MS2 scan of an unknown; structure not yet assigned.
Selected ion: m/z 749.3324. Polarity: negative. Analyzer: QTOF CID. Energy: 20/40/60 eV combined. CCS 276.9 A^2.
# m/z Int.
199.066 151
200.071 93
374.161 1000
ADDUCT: [2M-H]-
FORMULA: C21H21N5O2
SMILES: c1cc(NC(=O)C2CC2)ccc1CC(=O)Nc1cccc(-c2n[nH]c(C)n2)c1
